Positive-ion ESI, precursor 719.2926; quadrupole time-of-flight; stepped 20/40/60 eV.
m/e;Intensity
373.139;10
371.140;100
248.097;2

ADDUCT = [2M+Na]+
FORMULA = C18H24N2O3S
PRECURSOR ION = C36H48N4NaO6S2+
